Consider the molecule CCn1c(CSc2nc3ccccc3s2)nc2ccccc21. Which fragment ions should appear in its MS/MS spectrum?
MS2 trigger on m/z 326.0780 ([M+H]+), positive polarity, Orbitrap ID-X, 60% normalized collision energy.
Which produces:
| m/z | I | Annotation |
| :--- | :--- | :--- |
| 91.0539 | 8 |  |
| 92.0491 | 7 |  |
| 118.0648 | 22 |  |
| 119.0601 | 7 | C7H7N2+ |
| 131.0601 | 20 | C8H7N2+ |
| 132.0680 | 7 | C8H8N2+ |
| 159.0915 | 100 | C10H11N2+ |
| 191.0639 | 2 | C10H11N2S+ |
